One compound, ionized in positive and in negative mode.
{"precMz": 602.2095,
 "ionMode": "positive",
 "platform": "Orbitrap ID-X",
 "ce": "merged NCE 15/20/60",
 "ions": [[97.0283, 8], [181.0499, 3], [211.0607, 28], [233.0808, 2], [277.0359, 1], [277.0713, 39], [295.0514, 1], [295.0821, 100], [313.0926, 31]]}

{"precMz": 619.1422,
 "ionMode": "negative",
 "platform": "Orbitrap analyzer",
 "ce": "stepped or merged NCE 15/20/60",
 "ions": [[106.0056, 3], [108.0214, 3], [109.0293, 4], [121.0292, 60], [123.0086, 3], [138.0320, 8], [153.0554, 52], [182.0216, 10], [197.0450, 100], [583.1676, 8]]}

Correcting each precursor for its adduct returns 584.1757 from 602.2095 as [M+NH4]+, 584.1728 from 619.1422 as [M+Cl]-.
- Formula: C26H32O15
- Major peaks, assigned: from the [M+NH4]+ precursor, 313.0926 C14H17O8+; 295.0821 C14H15O7+; 277.0713 C14H13O6+; 211.0607 C10H11O5+; 97.0283 C5H5O2+
- What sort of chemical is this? Phenylpropanoids and polyketides > Tannins > Hydrolyzable tannins
- So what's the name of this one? Seguinoside F
- Enter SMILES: COc1cc(C(=O)OCC2(O)COC(OC3C(Oc4ccc(O)cc4)OC(CO)C(O)C3O)C2O)cc(OC)c1O
